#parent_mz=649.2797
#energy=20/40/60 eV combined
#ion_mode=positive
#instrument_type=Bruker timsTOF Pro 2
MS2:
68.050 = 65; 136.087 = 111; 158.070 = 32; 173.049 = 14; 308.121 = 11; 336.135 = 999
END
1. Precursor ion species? [2M+Na]+
2. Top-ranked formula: C15H16FN7
3. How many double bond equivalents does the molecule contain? 11
4. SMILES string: Cc1ccc(F)c(-n2nnnc2CN2CC(n3cccn3)C2)c1
